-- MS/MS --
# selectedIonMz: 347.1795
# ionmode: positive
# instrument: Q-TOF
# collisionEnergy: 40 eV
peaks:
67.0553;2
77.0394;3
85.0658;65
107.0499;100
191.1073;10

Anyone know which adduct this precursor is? [M+H]+. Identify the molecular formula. C19H26N2O2S. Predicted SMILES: C1COC(COc2ccc(CN(C)Cc3ncc(CC)s3)cc2)C1.
